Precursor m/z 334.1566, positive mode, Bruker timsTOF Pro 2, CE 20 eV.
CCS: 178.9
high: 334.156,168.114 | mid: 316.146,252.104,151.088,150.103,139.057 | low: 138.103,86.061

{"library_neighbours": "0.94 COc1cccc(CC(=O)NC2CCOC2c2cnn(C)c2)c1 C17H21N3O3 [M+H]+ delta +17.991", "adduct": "[M+H]+", "candidate_formulas": "C17H20FN3O3 (+1.4 ppm), C13H24F4NO2P (+3.7 ppm), C12H23N5O4S (+6.7 ppm), C10H25FN3O6P (+8.5 ppm), C13H16FN9O (+9.4 ppm); 46 CHNOPSFCl formulas within 10 ppm", "formula": "C17H20FN3O3", "smiles": "COc1ccc(CC(=O)NC2CCOC2c2ccnn2C)cc1F", "name": "2-(3-fluoro-4-methoxyphenyl)-N-[(2S,3S)-2-(1-methyl-1H-pyrazol-5-yl)oxolan-3-yl]acetamide"}
